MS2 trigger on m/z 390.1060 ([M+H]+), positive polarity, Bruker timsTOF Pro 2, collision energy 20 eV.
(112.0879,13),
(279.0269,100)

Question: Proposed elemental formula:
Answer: C17H19N5O2S2
Question: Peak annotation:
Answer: 279.0269 C12H11N2O2S2+; 112.0879 C5H10N3+
Question: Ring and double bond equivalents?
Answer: 11
Question: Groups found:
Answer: amide; thioether; thiophene; pyrazole; pyrimidine
Question: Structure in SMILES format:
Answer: Cc1cc(NC(=O)CSc2nc3sc4c(c3c(=O)n2C)CCC4)n(C)n1
